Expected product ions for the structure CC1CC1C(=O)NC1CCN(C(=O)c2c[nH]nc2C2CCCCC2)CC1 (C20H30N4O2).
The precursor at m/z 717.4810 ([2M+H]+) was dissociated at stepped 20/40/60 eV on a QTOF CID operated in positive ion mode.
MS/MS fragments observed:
# mz | Height | ion
177.1023 | 33 | C10H13N2O+
183.1496 | 59 | C10H19N2O+
359.2445 | 100 | C20H31N4O2+
CCS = 280.8
